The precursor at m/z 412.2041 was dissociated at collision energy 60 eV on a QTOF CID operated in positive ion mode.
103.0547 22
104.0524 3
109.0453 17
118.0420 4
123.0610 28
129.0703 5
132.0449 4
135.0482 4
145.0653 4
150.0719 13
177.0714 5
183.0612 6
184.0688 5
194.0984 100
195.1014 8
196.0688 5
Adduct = [M+H]+
Neutral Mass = 411.1958
Candidate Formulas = C23H26FN3O3 (+2.4 ppm), C20H30FN3O3S (-5.8 ppm), C17H31ClFN3O5 (+7.8 ppm), C11H23F6N9O (+9.4 ppm); 89 CHNOPSFCl formulas within 10 ppm
Formula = C23H26FN3O3
Diagnostic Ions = 109.0453 = fluorobenzyl
Rdbe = 12
Smiles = O=C(NC1CC1)c1cccc(CNC(=O)C(c2ccccc2F)N2CCOCC2)c1
